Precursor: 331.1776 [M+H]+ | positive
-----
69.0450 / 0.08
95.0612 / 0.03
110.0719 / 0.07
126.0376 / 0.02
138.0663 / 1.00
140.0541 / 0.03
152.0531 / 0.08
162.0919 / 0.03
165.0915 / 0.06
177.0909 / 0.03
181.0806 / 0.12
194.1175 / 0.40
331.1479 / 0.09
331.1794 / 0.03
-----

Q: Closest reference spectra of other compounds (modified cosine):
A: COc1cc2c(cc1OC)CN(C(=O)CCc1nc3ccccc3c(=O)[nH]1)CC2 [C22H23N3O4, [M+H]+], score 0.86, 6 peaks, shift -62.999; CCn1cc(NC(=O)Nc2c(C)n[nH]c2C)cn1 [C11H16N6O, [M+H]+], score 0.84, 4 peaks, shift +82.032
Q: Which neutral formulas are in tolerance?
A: C11H28Cl2N6O (+0.5 ppm), C10H28ClN6O2P (+1.0 ppm), C16H30Cl2F2 (+3.2 ppm), C17H22N4O3 (+3.4 ppm), C11H24F2N4O5 (-3.5 ppm); 18 CHNOPSFCl formulas within 5 ppm
Q: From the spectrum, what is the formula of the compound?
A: C17H22N4O3
Q: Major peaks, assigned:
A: 194.1175 C11H16NO2+, 165.0915 C10H13O2+, 138.0663 C6H8N3O+, 110.0719 C5H8N3+, 69.0450 C3H5N2+
Q: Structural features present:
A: methoxy, urea, benzene ring, pyrazole
Q: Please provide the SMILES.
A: C1CN(C(=O)Nc2cc(C)nn2C)Cc2cc(OC)c(OC)cc21
Q: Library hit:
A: N-(1,3-dimethyl-1H-pyrazol-5-yl)-6,7-dimethoxy-1,2,3,4-tetrahydroisoquinoline-2-carboxamide
Q: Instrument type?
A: Orbitrap ID-X
Q: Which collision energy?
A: stepped or merged NCE 20/30/60
